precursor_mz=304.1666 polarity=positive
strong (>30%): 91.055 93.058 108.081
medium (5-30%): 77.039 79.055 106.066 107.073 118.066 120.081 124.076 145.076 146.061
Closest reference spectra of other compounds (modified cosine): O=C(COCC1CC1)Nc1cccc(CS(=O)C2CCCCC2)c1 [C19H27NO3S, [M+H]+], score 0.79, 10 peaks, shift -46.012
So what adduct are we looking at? [M+H]+
Monoisotopic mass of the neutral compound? 303.1583
Which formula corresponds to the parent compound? C16H21N3O3
Which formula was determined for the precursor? C16H22N3O3+
Peak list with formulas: 108.081 C7H10N+, 93.058 C6H7N+, 91.055 C7H7+
Characteristic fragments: 77.039 = phenyl
Can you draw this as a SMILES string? Cc1ccc(NC(=O)Cc2noc(CC(O)C(C)C)n2)cc1
Structure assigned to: 2-[5-(2-hydroxy-3-methylbutyl)-1,2,4-oxadiazol-3-yl]-N-(4-methylphenyl)acetamide
MS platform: Bruker timsTOF Pro 2
CE: 60 eV
Collision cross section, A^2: 178.1
